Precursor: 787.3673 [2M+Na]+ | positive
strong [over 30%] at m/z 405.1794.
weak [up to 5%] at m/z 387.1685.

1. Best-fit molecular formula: C22H26N2O4
2. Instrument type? Bruker timsTOF Pro 2
3. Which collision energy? 20/40/60 eV combined
4. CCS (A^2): 280.4
